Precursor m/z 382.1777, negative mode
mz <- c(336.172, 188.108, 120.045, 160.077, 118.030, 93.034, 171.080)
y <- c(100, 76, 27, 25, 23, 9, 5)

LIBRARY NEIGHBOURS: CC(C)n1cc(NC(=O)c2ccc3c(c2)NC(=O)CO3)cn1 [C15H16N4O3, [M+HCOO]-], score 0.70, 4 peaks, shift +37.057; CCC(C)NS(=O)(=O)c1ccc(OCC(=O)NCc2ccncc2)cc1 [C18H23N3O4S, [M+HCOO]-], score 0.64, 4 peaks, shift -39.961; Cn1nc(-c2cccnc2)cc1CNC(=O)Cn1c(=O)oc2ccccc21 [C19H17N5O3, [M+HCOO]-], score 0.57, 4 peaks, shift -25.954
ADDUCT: [M+HCOO]-
NEUTRAL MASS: 337.1790
CANDIDATE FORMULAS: C20H23N3O2 (+1.4 ppm), C12H24F5N3O2 (+1.9 ppm), C12H27N5O4S (+3.3 ppm), C19H28ClNO2 (-4.0 ppm), C12H28ClN7S (-6.1 ppm); 30 CHNOPSFCl formulas within 10 ppm
FORMULA: C20H23N3O2
FRAGMENTS: 336.172 C20H22N3O2-, 188.108 C12H14NO-, 160.077 C10H10NO-, 120.045 C7H6NO-, 118.030 C7H4NO-
SMILES: CC(NC(=O)NC1CC2(CCC2)Oc2ccccc21)c1cccnc1
NAME: 3-{3,4-dihydrospiro[1-benzopyran-2,1'-cyclobutan]-4-yl}-1-[1-(pyridin-3-yl)ethyl]urea
INSTRUMENT: Bruker timsTOF Pro 2
COLLISION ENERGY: 20/40/60 eV combined
CCS: 197.8
